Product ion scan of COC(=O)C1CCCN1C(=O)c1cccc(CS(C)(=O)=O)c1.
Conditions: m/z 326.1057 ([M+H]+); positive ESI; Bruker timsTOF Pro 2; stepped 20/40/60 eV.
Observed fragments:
[326.1067,9], [294.0799,2], [266.0850,35], [197.0271,100], [135.0446,2], [118.0417,61], [90.0469,50], [89.0392,12]
CCS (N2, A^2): 172.9
